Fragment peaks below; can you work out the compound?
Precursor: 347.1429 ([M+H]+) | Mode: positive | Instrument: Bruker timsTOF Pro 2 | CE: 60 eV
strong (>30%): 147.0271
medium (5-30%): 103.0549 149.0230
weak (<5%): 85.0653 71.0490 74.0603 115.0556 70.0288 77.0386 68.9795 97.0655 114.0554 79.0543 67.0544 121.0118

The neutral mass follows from [M+H]+ as 347.1429 - 1.0073 = 346.1356 Da.
Elemental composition C18H22N2O3S (+1.5 ppm, RDBE 9), picked from 78 formulas within 10 ppm.
Here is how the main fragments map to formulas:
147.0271 C9H7S+, loss of C9H16N2O3
85.0653 C5H9O+, loss of C13H14N2O2S
74.0603 C3H8NO+, loss of C15H15NO2S
71.0490 C4H7O+, loss of C14H16N2O2S
Here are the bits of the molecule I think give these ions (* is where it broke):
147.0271 *Cc1csc2ccccc12
85.0653 *C(*)C1CCCO1
71.0490 *C1CCCO1
With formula C18H22N2O3S, the structure that explains the spectrum is O=C(NCc1csc2ccccc12)N1CCOC(C2CCCO2)C1.
